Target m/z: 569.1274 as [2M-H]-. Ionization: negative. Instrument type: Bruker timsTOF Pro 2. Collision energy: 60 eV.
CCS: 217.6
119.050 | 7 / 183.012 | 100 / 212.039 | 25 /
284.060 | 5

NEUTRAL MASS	285.0671
FORMULA	C12H15NO5S
FRAGMENTS	284.060 C12H14NO5S-, 212.039 C9H10NO3S-, 183.012 C8H7O3S-, 119.050 C8H7O-
NAME	2-(N-methyl-2,3-dihydro-1-benzofuran-5-sulfonamido)propanoic acid
SMILES	c12cc(S(=O)(=O)N(C)C(C)C(=O)O)ccc1OCC2
